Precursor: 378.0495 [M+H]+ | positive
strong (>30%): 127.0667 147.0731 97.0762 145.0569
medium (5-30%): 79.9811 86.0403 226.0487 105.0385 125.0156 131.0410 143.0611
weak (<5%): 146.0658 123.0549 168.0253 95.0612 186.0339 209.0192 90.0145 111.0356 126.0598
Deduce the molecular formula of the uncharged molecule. C14H14ClF2N3O3S
Structure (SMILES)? Clc1cccc2c1C(NS(=O)(=O)c1c(C(F)F)c(C)nn1C)CO2
What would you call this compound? N-(4-chloro-2,3-dihydro-1-benzofuran-3-yl)-4-(difluoromethyl)-1,3-dimethyl-1H-pyrazole-5-sulfonamide
Which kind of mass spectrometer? Bruker timsTOF Pro 2
Energy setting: 60 eV
CCS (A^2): 171.5
